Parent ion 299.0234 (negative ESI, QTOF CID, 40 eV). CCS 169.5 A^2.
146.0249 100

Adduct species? [M-H]-
Best-fit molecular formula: C15H9ClN2O3
Which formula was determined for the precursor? C15H8ClN2O3-
Give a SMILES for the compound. O=C(O)c1ccccc1-c1nnc(-c2cccc(Cl)c2)o1
